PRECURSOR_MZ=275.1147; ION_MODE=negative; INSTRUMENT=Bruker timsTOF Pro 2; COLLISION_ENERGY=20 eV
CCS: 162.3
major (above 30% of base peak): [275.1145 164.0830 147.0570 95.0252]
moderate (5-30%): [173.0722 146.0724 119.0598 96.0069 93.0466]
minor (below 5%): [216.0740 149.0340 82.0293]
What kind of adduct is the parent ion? [M-H]-
Which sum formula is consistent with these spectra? C13H16N4O3
Canonical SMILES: C#CCCC1(CCC(=O)NCc2cc(OC)no2)N=N1
